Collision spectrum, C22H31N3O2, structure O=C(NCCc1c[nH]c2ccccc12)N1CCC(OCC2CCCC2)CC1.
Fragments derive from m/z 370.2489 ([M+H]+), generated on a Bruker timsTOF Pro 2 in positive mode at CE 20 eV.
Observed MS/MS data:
Mz 84.081 | intensity 45; Mz 128.071 | intensity 42; Mz 144.081 | intensity 25; Mz 173.108 | intensity 10; Mz 184.170 | intensity 84; Mz 187.087 | intensity 8; Mz 210.149 | intensity 8; Mz 270.161 | intensity 29; Mz 370.250 | intensity 100
